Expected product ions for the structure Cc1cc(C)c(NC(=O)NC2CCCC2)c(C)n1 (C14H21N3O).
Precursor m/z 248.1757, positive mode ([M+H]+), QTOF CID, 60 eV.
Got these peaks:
Major (30-100%):
77.039 / 80.050 [C5H6N+] / 94.065 [C6H8N+] / 108.081 [C7H10N+] / 119.061 [C7H7N2+] / 135.092 [C8H11N2+] / 137.108 [C8H13N2+] / 163.087 [C9H11N2O+]
